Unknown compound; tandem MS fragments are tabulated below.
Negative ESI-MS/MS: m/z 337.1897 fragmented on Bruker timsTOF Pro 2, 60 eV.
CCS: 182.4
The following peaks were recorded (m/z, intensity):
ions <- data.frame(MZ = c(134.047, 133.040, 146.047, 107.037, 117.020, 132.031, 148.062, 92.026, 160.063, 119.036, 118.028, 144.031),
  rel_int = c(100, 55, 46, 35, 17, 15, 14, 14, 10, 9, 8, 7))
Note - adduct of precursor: [M-H]-
Neutral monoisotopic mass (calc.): 338.1967
Formula, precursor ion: C17H21N8-
Identify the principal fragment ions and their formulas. 146.047 C6H4N5-, 134.047 C5H4N5-, 133.040 C5H3N5-
State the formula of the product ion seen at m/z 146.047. C6H4N5-
From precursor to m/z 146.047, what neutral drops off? C11H17N3
Are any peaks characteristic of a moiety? 134.047 = deprotonated adenine
Which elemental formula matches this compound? C17H22N8
How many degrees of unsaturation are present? 11
Substructures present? aniline nitrogen, piperidine, imidazole, pyrimidine
Proposed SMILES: c1nc(N2CCCC(c3nnc4n3CCCCC4)C2)c2[nH]cnc2n1
